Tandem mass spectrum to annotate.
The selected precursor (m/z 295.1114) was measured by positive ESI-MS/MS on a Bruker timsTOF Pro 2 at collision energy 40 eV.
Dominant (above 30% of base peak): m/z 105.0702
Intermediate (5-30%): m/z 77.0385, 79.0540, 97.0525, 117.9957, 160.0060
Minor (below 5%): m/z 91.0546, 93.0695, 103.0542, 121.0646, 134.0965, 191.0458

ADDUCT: [M+H]+
NEUTRAL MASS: 294.1038
PRECURSOR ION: C14H19N2O3S+
FRAGMENTS: 160.0060 C5H6NO3S+; 117.9957 C3H4NO2S+; 105.0702 C8H9+; 103.0542 C8H7+; 97.0525 C5H7NO+; 79.0540 C6H7+; 77.0385 C6H5+
DIAGNOSTIC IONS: 77.0385 = phenyl
FORMULA: C14H18N2O3S
RDBE: 7
GROUPS: sulfonamide, benzene ring
SMILES: Cc1ccccc1CN(C)S(=O)(=O)c1c(C)noc1C
NAME: N,3,5-trimethyl-N-[(2-methylphenyl)methyl]-1,2-oxazole-4-sulfonamide
